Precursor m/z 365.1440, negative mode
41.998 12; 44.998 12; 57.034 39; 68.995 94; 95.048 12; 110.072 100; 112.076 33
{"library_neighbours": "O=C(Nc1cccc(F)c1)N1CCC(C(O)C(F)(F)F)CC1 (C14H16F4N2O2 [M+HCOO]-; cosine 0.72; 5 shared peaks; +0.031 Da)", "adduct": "[M+HCOO]-", "candidate_formulas": "C13H19F3N4O2 (-0.7 ppm), C11H24N6OS2 (+1.5 ppm), C16H21FN4S (-4.1 ppm), C10H20N6O6 (+4.3 ppm); 18 CHNOPSFCl formulas within 5 ppm", "formula": "C13H19F3N4O2", "fragments": "112.076 C6H10NO-, 110.072 C5H8N3-, 68.995 CF3-, 57.034 C3H5O-, 41.998 CNO-", "rdbe": "5", "smiles": "Cc1cc(NC(=O)N2CCCC(O)(C(F)(F)F)CC2)n(C)n1", "instrument": "Orbitrap ID-X", "collision_energy": "NCE 60"}
